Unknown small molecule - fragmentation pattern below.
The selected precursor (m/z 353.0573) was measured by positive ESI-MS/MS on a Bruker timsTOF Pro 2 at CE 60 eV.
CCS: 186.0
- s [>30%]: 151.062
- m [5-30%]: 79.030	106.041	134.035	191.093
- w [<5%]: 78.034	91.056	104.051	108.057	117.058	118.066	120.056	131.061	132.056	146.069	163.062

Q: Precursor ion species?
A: [M+H]+
Q: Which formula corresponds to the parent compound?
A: C15H14Cl2N4O2
Q: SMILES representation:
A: NC(=O)c1ccc(N2CCC(Oc3ccc(Cl)c(Cl)c3)C2)nn1
